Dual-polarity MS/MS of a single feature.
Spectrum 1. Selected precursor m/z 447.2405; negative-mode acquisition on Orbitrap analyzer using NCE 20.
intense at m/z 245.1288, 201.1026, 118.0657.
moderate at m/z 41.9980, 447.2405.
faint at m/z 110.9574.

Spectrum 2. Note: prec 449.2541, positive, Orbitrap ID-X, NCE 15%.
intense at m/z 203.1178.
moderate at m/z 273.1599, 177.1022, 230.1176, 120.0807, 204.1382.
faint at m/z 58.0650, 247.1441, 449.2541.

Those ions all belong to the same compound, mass 448.2478 from 447.2405 as [M-H]-; 448.2468 from 449.2541 as [M+H]+.
- what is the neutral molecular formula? C26H32N4O3
- Can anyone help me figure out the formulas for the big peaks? from the [M+H]+ precursor, 273.1599 C16H21N2O2+; 230.1176 C14H16NO2+; 203.1178 C12H15N2O+; 177.1022 C10H13N2O+; 120.0807 C8H10N+
- SMILES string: CC(NC(=O)N1CC(c2ccccc2)C2COCCC21)c1ccc(NC(=O)NC2CC2)cc1
